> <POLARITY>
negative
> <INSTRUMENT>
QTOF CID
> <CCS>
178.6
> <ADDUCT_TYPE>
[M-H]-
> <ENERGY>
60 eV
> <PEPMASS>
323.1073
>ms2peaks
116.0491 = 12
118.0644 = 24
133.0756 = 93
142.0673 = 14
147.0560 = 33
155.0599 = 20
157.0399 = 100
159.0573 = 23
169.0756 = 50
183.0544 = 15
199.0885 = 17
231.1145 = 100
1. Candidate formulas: C15H20N2O4S (+0.6 ppm), C8H17F5N6S (-3.0 ppm), C11H16N8O2S (+8.9 ppm); 61 CHNOPSFCl formulas within 10 ppm
2. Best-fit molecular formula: C15H20N2O4S
3. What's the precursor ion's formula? C15H19N2O4S-
4. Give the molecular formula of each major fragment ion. 231.1145 C13H15N2O2-; 169.0756 C11H9N2-; 147.0560 C8H7N2O-; 133.0756 C8H9N2-; 118.0644 C8H8N-
5. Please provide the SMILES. COC1(C(=O)Nc2ccc(C)c(N3CCCS3(=O)=O)c2)CC1
